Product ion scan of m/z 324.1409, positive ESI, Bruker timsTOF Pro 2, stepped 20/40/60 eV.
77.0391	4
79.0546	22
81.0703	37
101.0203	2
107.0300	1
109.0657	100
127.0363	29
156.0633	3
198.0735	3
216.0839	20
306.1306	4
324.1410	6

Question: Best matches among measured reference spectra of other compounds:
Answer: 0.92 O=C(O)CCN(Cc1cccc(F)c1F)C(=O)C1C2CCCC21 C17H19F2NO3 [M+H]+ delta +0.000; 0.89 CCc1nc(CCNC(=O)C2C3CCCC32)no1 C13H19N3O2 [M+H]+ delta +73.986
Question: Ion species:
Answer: [M+H]+
Question: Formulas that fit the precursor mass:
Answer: C17H19F2NO3 (+1.0 ppm), C12H22F5NOS (-1.9 ppm), C12H23ClFN5S (-3.2 ppm), C13H26NO4PS (+5.0 ppm), C23H17NO (+8.1 ppm); 37 CHNOPSFCl formulas within 10 ppm
Question: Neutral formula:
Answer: C17H19F2NO3
Question: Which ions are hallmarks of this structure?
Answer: 77.0391 = phenyl
Question: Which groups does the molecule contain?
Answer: carboxylic acid, amide, benzene ring, aryl fluoride
Question: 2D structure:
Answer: O=C(O)CCN(Cc1ccc(F)c(F)c1)C(=O)C1C2CCCC21
